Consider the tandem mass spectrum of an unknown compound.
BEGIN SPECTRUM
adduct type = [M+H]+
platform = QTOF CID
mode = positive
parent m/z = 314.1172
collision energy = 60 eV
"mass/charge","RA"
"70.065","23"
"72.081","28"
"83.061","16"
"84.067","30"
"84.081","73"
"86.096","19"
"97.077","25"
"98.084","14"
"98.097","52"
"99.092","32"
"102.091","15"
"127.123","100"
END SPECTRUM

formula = C13H19N3O4S
smiles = c1ccncc1S(=O)(=O)N1CCN(C(CC)C(=O)O)CC1
name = 2-[4-(pyridine-3-sulfonyl)piperazin-1-yl]butanoic acid
